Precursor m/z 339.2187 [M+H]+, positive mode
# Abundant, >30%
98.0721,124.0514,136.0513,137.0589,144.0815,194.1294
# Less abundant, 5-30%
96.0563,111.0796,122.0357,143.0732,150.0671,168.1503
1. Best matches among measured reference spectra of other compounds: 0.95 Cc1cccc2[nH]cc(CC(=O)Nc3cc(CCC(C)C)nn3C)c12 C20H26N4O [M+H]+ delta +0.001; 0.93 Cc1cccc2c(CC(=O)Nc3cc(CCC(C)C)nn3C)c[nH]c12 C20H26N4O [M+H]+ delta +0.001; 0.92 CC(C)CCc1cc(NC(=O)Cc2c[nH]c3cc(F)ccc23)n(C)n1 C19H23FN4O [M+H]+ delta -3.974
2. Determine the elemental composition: C20H26N4O
3. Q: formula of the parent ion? C20H27N4O+
4. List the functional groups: amide, benzene ring, indole, pyrazole
5. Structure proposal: c1(C)ccc2c(CC(=O)Nc3cc(CCC(C)C)nn3C)c[nH]c2c1
6. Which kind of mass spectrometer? Bruker timsTOF Pro 2
7. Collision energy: 60 eV
8. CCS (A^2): 192.0
